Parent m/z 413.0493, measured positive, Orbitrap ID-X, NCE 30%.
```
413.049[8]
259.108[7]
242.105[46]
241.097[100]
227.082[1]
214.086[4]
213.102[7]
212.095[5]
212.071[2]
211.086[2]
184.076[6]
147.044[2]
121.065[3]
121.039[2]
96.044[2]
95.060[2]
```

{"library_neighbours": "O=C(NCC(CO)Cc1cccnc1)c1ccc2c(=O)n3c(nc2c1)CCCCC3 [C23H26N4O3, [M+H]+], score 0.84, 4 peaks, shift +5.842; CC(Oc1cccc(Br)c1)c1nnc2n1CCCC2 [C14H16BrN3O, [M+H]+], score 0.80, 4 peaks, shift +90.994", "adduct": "[M+H]+", "formula": "C20H17BrN2O3", "precursor_ion": "C20H18BrN2O3+", "name": "3-[(2-bromophenoxy)methyl]-4-methoxy-N-(3-pyridinyl)benzamide", "smiles": "COc1ccc(C(=O)Nc2cccnc2)cc1COc1ccccc1Br"}
